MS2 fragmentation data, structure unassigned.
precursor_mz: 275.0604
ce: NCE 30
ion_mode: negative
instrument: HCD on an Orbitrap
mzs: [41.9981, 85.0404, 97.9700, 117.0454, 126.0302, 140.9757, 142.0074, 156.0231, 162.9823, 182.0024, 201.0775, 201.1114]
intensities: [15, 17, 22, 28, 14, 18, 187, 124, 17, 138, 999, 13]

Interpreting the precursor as [M-H]- gives M = 275.0604 + 1.0073, i.e. 276.0677 Da.
22 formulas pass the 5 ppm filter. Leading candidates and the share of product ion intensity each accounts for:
C8H17FO7S -0.8 ppm, 63%
C12H12N4O2S -1.5 ppm, 96%
C7H12F4N4OS +3.2 ppm, 95%
C11H16O6S +3.3 ppm, 63%
C9H18F2O3S2 +4.1 ppm, 63%
Equal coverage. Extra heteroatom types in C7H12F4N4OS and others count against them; C12H12N4O2S stands (-1.5 ppm, RDBE 9).
Sub-formulas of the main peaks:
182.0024 C6H4N3O2S-, loss of C6H7N
156.0231 C5H6N3OS-, loss of C7H5NO
142.0074 C4H4N3OS-, loss of C8H7NO
Explained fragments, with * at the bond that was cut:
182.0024 *C(=O)CSc1nc(=O)c(C)n[nH]1
156.0231 *CSc1nc(=O)c(C)n[nH]1
142.0074 *Sc1nc(=O)c(C)n[nH]1
ID: O=C(CSc1nc(=O)c(C)n[nH]1)Nc1ccccc1  FORMULA: C12H12N4O2S
